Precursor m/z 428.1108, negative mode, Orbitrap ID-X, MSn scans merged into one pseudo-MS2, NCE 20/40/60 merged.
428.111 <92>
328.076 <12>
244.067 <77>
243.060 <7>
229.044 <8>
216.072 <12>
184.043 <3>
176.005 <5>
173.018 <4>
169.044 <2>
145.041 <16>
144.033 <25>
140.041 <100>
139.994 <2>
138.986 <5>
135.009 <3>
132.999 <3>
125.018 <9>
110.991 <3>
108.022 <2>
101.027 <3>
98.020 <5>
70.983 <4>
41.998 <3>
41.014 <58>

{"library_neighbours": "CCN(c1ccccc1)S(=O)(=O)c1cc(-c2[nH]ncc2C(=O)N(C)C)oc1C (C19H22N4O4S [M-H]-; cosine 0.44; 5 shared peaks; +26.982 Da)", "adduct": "[M-H]-", "formula": "C21H23N3O3S2", "fragments": "244.067 C13H12N2OS-, 243.060 C13H11N2OS-, 229.044 C12H9N2OS-, 140.041 C6H8N2S-, 125.018 C5H5N2S-", "rdbe": "12", "smiles": "CC(C)c1csc(NC(=O)c2ccc(S(=O)(=O)N(C)Cc3ccccc3)cc2)n1"}
